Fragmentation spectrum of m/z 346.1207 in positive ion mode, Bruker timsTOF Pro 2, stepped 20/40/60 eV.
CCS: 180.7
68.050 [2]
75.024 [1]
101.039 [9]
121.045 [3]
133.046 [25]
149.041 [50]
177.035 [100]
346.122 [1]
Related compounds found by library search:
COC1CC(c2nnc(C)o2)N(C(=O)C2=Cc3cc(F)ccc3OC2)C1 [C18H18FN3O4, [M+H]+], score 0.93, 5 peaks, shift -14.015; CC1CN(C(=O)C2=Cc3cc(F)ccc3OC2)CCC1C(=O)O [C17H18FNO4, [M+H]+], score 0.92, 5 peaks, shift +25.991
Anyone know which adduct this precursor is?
[M+H]+
Molecular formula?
C17H16FN3O4
Elemental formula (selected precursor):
C17H17FN3O4+
Which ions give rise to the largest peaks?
177.035 C10H6FO2+; 149.041 C9H6FO+; 133.046 C9H6F+
Which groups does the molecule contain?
amide, alcohol, benzene ring, pyrrolidine, aryl fluoride
Structure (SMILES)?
Cc1noc(C2CC(O)CN2C(=O)C2=Cc3cc(F)ccc3OC2)n1
So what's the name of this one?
(3R,5R)-1-(6-fluoro-2H-chromene-3-carbonyl)-5-(3-methyl-1,2,4-oxadiazol-5-yl)pyrrolidin-3-ol
